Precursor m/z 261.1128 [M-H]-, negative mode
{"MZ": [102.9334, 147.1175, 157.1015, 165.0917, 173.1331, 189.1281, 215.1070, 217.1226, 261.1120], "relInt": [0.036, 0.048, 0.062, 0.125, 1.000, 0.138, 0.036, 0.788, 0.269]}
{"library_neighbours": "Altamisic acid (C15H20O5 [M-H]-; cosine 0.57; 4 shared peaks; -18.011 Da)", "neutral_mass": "262.1205", "formula": "C15H18O4", "fragments": "217.1226 C14H17O2-, 189.1281 C13H17O-, 173.1331 C13H17-", "neutral_losses": "CO2 (carbon dioxide) to 217.1226", "class": "Lipids and lipid-like molecules > Prenol lipids > Terpene lactones", "smiles": "C=C1C(=O)OCC2C(C(=O)O)=CC3CC(C)(C)CC132", "name": "pentalenolactone E", "instrument": "Orbitrap ID-X", "collision_energy": "NCE 30%"}
